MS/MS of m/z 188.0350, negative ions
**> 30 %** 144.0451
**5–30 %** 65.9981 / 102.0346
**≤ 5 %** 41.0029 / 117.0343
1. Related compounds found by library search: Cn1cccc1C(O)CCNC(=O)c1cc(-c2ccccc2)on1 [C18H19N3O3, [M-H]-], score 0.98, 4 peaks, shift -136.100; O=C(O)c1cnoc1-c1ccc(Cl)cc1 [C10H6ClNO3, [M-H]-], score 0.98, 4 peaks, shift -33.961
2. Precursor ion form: [M-H]-
3. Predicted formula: C10H7NO3
4. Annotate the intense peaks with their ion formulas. 144.0451 C9H6NO-, 65.9981 C3NO-
5. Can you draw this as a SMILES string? O=C(O)c1cnoc1-c1ccccc1
6. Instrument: Orbitrap ID-X
7. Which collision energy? NCE 20%
